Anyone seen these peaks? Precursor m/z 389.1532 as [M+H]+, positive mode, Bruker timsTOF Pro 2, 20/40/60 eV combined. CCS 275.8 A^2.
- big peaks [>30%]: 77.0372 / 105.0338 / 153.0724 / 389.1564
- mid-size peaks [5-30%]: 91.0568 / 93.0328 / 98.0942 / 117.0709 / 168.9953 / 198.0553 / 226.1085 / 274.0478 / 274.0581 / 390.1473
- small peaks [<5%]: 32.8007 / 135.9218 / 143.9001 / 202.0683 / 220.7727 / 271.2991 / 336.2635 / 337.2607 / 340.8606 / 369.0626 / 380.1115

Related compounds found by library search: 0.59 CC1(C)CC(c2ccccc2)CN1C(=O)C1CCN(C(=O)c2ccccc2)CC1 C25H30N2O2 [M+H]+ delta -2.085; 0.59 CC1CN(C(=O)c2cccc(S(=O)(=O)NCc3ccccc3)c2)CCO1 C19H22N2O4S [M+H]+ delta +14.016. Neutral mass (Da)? 388.1457. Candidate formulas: C20H24N2O4S (+0.6 ppm), C11H23F3N8S2 (+5.2 ppm), C12H29ClN6O2S2 (-5.8 ppm), C15H22ClFN6O3 (+8.6 ppm), C23H20N2O4 (+9.3 ppm); 124 CHNOPSFCl formulas within 10 ppm. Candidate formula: C20H24N2O4S. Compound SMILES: CC1CN(C(=O)c2cccc(S(=O)(=O)NCc3ccccc3)c2)CC(C)O1.
